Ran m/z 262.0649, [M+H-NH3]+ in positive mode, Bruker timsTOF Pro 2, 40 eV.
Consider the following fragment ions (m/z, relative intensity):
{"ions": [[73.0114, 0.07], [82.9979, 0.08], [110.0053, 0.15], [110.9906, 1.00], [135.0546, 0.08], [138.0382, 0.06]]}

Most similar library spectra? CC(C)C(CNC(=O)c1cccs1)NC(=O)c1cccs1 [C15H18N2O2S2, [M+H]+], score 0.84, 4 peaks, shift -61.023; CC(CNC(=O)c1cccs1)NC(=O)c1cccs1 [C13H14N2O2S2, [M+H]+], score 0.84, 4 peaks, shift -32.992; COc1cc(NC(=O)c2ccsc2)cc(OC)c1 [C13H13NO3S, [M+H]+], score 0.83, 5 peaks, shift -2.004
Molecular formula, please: C12H14N4O2S
Hydrogen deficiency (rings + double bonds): 8
Top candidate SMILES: CC(Cn1cccn1)(NC(=O)c1ccsc1)C(N)=O
